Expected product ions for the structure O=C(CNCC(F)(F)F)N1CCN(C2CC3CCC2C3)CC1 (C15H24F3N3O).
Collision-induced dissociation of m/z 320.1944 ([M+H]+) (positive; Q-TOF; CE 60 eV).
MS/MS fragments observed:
65.038 4
67.054 47
77.038 9
79.054 4
80.062 4
87.092 24
91.054 8
92.031 59
93.070 21
95.086 100
112.037 79
Ion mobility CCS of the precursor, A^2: 170.5
